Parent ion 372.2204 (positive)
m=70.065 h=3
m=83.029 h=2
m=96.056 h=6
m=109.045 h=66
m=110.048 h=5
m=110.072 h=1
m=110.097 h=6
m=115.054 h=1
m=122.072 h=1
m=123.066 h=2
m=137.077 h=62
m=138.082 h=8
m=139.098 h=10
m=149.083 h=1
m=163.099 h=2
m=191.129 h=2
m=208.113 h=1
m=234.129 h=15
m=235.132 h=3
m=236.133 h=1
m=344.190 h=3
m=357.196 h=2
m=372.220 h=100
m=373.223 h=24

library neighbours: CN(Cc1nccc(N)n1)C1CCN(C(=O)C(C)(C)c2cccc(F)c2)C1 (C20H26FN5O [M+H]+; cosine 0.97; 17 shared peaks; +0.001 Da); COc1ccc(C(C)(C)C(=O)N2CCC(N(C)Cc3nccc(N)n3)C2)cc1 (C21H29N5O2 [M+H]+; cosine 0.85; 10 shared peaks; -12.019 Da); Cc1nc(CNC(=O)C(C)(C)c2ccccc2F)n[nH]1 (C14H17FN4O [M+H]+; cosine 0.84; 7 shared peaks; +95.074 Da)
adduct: [M+H]+
candidate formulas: C22H30ClN3 (+0.8 ppm), C14H34ClN5O2S (+2.6 ppm), C20H26FN5O (+2.7 ppm), C22H29NO4 (+9.3 ppm); 40 CHNOPSFCl formulas within 10 ppm
formula: C20H26FN5O
fragments: 234.129 C14H17FNO+; 139.098 C6H11N4+; 137.077 C9H10F+; 109.045 C7H6F+; 96.056 C4H6N3+
diagnostic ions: 109.045 = fluorobenzyl; 70.065 = pyrrolinium (proline/pyrrolidine immonium)
smiles: CN(Cc1nccc(N)n1)C1CCN(C(=O)C(C)(C)c2ccccc2F)C1
instrument: Bruker timsTOF Pro 2
collision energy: stepped 20/40/60 eV
ccs: 182.4
